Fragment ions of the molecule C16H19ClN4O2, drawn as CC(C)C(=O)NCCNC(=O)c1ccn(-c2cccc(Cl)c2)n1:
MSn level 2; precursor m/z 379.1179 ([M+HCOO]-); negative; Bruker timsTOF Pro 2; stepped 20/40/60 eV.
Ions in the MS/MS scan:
126.0117 , 92
141.0456 , 40 C9H5N2-
155.0836 , 21 C7H11N2O2-
177.0223 , 608 C9H6ClN2-
333.1119 , 999 C16H18ClN4O2-
